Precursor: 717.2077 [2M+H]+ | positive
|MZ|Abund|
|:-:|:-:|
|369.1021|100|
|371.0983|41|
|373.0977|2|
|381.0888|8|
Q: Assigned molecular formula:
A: C18H18N2O4S
Q: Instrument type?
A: Bruker timsTOF Pro 2
Q: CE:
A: 20/40/60 eV combined
Q: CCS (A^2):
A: 256.4
